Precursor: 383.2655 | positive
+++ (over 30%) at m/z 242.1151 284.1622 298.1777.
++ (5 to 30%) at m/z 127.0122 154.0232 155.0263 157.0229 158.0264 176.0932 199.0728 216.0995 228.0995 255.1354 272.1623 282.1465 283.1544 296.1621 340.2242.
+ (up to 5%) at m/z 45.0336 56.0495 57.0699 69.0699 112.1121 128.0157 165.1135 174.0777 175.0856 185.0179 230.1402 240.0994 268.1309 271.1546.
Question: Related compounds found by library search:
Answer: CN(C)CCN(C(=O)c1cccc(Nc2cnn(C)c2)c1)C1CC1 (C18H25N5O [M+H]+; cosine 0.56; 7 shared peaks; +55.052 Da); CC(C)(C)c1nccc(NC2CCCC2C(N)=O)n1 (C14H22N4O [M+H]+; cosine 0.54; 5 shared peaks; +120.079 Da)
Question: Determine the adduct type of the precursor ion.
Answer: [M+H]+
Question: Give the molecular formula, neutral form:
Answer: C20H30N8
Question: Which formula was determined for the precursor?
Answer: C20H31N8+
Question: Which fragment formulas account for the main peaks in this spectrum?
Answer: 298.1777 C15H20N7+, 284.1622 C14H18N7+, 283.1544 C14H17N7+, 282.1465 C14H16N7+, 272.1623 C13H18N7+, 255.1354 C13H15N6+, 242.1151 C11H12N7+, 176.0932 C8H10N5+
Question: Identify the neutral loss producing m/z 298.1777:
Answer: C5H11N
Question: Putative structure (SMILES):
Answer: CC(C)C1CN(c2nc(Nc3cc(C(C)(C)C)[nH]n3)c3cc[nH]c3n2)CCN1
Question: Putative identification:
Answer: spastazoline
Question: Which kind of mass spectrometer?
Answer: Orbitrap ID-X
Question: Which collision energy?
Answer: NCE 60
